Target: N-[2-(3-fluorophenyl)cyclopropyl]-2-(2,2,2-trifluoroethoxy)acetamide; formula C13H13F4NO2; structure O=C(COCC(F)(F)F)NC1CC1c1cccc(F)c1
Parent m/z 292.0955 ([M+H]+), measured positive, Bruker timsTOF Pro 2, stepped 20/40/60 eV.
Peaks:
77.0394 <0.049> "C3H6FO+" / 83.0112 <0.078> "C2H2F3+" / 103.0548 <0.129> / 109.0454 <0.375> / 113.0215 <0.362> "C3H4F3O+" / 115.0549 <0.414> / 123.0611 <0.217> / 133.0453 <0.233> "C9H6F+" / 135.0609 <1.000> "C9H8F+" / 142.0479 <0.053> "C4H7F3NO+" / 147.0608 <0.041> / 152.0875 <0.397> "C9H11FN+" / 164.0874 <0.269> "C10H11FN+" / 170.0429 <0.071> "C5H7F3NO2+" / 264.1014 <0.100> "C12H14F4NO+" / 292.0961 <0.106> "C13H14F4NO2+"
Collision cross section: 161.9
